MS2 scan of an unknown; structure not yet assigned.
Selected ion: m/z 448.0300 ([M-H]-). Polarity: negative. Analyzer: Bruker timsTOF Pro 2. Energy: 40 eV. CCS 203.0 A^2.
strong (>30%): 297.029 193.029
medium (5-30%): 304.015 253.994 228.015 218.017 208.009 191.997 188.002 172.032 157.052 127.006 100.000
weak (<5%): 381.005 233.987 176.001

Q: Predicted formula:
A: C18H11Cl2F2N7O
Q: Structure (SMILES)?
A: O=C(Nc1ccc(-n2cncn2)c(Cl)c1)c1cnn(-c2ncccc2Cl)c1C(F)F
